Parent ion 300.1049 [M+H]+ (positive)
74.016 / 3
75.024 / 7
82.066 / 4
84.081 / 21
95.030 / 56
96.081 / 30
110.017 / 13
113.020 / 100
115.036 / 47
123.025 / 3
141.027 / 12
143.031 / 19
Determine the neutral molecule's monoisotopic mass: 299.0969. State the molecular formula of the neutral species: C14H15F2NO4. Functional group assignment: carboxylic acid; amide; benzene ring; aryl fluoride. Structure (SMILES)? O=C(COc1ccc(F)cc1F)NC1(C(=O)O)CCCC1. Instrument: Bruker timsTOF Pro 2. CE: 60 eV. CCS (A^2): 162.5.
